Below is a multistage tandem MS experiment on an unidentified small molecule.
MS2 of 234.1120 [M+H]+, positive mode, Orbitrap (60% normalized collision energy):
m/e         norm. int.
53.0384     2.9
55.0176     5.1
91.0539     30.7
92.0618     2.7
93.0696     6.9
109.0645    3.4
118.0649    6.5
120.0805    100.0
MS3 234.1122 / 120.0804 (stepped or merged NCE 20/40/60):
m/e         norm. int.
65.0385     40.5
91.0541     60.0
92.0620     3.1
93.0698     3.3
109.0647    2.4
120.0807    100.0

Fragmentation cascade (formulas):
C13H16NO3+, minus C5H6O3 gives C8H10N+
Q: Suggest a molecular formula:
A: C13H15NO3
Q: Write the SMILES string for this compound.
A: Cc1ccccc1N1CC(C(=O)O)CCC1=O
